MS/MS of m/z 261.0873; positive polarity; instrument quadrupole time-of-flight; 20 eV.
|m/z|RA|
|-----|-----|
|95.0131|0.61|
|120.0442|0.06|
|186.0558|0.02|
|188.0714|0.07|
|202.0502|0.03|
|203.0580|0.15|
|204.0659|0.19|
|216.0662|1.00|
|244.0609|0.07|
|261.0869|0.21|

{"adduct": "[M+H]+", "neutral_losses": "H3N (ammonia) to 244.0609; CH3NO (formamide (or NH3 + CO)) to 216.0662", "formula": "C13H12N2O4", "smiles": "NC(=O)COc1ccc(NC(=O)c2ccoc2)cc1"}
